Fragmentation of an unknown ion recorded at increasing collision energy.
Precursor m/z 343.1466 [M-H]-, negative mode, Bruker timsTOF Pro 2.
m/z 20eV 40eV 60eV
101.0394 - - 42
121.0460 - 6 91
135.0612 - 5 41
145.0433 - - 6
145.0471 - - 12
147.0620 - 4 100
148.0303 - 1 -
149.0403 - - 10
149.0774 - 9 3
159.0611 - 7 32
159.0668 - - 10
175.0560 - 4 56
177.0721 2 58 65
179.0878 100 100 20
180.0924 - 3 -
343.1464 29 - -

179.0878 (C11H12FO-) dominates at low energy and 147.0620 (C10H8F-) at high energy.
Molecular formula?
C19H21FN2O3
Annotated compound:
4-(3-fluorophenyl)-N-[(4-methoxypyridin-2-yl)methyl]oxane-4-carboxamide
Compound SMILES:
c1(F)cccc(C2(C(=O)NCc3cc(OC)ccn3)CCOCC2)c1
